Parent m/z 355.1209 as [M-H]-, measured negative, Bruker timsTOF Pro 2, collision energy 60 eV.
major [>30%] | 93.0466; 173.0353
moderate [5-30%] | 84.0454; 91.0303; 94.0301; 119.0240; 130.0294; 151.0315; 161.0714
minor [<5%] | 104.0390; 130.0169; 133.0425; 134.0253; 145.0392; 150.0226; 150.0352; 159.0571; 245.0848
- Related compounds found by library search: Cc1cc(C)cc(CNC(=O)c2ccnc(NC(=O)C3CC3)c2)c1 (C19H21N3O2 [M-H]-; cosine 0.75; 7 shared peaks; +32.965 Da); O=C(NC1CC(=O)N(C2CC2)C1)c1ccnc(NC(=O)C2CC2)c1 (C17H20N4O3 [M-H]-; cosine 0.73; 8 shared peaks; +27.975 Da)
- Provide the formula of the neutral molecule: C18H17FN4O3
- Main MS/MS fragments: 173.0353 C9H5N2O2-, 161.0714 C9H9N2O-, 151.0315 C7H4FN2O-, 130.0294 C8H4NO-, 84.0454 C4H6NO-
- Which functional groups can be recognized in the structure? amide; benzene ring; pyridine; aryl fluoride
- Elucidated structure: CC(=O)Nc1cc(NC(=O)c2ccnc(NC(=O)C3CC3)c2)ccc1F
